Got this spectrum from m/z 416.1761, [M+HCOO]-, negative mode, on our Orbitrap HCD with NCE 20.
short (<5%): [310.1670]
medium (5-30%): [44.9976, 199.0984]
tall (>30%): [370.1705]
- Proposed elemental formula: C19H25N5OS
- Fragment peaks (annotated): 370.1705 C19H24N5OS-; 310.1670 C17H20N5O-; 199.0984 C11H11N4-
- Which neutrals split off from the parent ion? CH2O2 (formic acid from the adduct) to 370.1705
- SMILES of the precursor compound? O=C(Cn1ccnc1-c1ccnc(N2CCSCC2)c1)NC1CCCC1
